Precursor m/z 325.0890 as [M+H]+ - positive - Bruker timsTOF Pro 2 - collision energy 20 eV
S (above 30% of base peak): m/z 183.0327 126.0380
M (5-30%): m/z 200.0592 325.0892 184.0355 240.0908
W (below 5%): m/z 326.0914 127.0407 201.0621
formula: C14H17ClN4OS
smiles: CCNc1ncc(C(=O)NC(C)(C)c2nccs2)cc1Cl
